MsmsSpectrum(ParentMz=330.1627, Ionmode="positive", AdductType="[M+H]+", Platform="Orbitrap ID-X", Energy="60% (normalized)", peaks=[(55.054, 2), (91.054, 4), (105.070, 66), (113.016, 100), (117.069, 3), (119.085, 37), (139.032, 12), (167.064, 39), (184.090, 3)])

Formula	C18H23N3OS
Smiles	Cc1ccccc1CCC(=O)NC1CCN(c2nccs2)CC1
